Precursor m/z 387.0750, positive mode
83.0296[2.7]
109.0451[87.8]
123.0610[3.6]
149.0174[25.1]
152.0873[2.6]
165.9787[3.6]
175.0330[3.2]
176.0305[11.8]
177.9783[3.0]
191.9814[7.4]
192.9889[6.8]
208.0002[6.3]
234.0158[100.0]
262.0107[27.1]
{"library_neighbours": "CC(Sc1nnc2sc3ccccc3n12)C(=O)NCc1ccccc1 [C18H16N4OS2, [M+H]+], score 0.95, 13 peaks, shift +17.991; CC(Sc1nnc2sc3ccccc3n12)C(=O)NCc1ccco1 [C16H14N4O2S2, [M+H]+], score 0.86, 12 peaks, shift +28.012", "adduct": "[M+H]+", "neutral_mass": "386.0671", "formula": "C18H15FN4OS2", "diagnostic_ions": "109.0451 = fluorobenzyl", "smiles": "CC(Sc1nnc2sc3ccccc3n12)C(=O)NCc1ccc(F)cc1", "instrument": "Bruker timsTOF Pro 2", "collision_energy": "40 eV", "ccs": "191.2"}
